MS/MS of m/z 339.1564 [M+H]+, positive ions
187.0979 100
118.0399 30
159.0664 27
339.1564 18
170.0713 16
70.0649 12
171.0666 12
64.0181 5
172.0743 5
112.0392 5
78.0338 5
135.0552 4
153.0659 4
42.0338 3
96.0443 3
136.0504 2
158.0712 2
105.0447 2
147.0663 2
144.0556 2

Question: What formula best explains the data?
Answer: C17H18N6O2
Question: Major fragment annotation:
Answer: 187.0979 C10H11N4+, 170.0713 C10H8N3+, 159.0664 C8H7N4+, 118.0399 C6H4N3+, 70.0649 C4H8N+
Question: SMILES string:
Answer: CNC(=O)c1cc(OC2CCN(c3ncnc4[nH]ccc34)C2)ccn1
Question: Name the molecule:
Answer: 4-((1-(7H-Pyrrolo[2,3-d]pyrimidin-4-yl)pyrrolidin-3-yl)oxy)-N-methylpicolinamide
Question: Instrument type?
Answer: Orbitrap ID-X, MSn scans merged into one pseudo-MS2
Question: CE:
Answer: NCE 20/30/40/60 merged
